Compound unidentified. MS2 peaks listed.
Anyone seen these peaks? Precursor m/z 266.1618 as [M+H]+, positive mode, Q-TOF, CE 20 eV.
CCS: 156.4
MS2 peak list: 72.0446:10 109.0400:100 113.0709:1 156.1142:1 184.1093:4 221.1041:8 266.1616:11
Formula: C12H19N5O2
Annotation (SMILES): c1(C(=O)N2CCN(C(=O)N(C)C)CC2)cnn(C)c1
Title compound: N,N-dimethyl-4-(1-methyl-1H-pyrazole-4-carbonyl)piperazine-1-carboxamide
